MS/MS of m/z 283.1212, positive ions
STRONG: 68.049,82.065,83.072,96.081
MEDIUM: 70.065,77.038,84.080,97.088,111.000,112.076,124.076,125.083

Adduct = [M+H]+
Neutral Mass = 282.1135
Formula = C14H19ClN2O2
Fragments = 111.000 C6H4Cl+; 97.088 C6H11N+; 96.081 C6H10N+; 84.080 C5H10N+; 83.072 C5H9N+; 82.065 C5H8N+; 77.038 C6H5+; 68.049 C4H6N+
Groups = amide; secondary amine; benzene ring; pyrrolidine; aryl chloride
Smiles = CNCC1CCCN1C(=O)COc1ccccc1Cl
Instrument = Bruker timsTOF Pro 2
Collision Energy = 60 eV
Ccs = 163.2
